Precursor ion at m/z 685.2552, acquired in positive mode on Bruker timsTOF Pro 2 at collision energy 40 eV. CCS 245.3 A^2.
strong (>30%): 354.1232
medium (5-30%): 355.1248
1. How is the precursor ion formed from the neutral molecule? [2M+Na]+
2. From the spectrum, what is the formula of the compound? C17H18FN3O3
